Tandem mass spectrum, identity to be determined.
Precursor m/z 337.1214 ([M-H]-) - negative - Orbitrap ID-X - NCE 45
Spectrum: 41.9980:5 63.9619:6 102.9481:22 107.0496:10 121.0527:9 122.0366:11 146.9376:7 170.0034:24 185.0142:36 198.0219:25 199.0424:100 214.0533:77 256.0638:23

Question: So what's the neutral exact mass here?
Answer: 338.1300
Question: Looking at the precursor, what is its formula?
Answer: C16H21N2O4S-
Question: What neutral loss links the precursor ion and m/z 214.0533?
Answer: C7H9NO
Question: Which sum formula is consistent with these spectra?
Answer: C16H22N2O4S
Question: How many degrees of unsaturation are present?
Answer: 7
Question: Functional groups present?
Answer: alcohol, sulfonamide, benzene ring
Question: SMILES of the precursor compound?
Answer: CCOc1ccc(S(=O)(=O)NCC(O)c2cccn2C)cc1C
